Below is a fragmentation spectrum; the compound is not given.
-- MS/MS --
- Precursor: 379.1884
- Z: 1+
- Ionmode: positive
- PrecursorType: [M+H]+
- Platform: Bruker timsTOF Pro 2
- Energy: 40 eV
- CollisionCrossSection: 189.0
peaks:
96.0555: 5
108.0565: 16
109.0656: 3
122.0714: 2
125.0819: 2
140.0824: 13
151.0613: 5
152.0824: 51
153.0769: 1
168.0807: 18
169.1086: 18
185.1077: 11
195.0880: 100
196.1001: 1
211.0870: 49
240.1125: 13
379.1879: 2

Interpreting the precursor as [M+H]+ gives M = 379.1884 - 1.0073, i.e. 378.1811 Da.
We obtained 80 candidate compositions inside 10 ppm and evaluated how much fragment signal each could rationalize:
C17H23FN6O3 -1.2 ppm, 100%
C11H24FN10O2P +1.6 ppm, 100%
C20H22N6O2 +1.8 ppm, 100%
C18H27N4O3P -2.5 ppm, 100%
Rather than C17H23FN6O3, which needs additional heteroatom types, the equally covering C20H22N6O2 is selected (+1.8 ppm, RDBE 13).
How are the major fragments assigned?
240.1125 C14H14N3O+, loss of C6H9N3O
211.0870 C13H11N2O+, loss of C7H12N4O
195.0880 C8H11N4O2+, loss of C12H12N2
185.1077 C12H13N2+, loss of C8H10N4O2
169.1086 C7H13N4O+, loss of C13H10N2O
168.0807 C12H10N+, loss of C8H13N5O2
152.0824 C7H10N3O+, loss of C13H13N3O
140.0824 C6H10N3O+, loss of C14H13N3O
108.0565 C5H6N3+, loss of C15H17N3O2
Fragmentation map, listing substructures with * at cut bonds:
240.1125 *CNC(=O)NCc1ccc(-c2ccncc2)cc1
211.0870 *C(=O)NCc1ccc(-c2ccncc2)cc1
195.0880 *C(=O)NCc1nnc2n1CCOCC2
185.1077 *NCc1ccc(-c2ccncc2)cc1
The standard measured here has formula C20H22N6O2 and structure O=C(NCc1ccc(-c2ccncc2)cc1)NCc1nnc2n1CCOCC2.
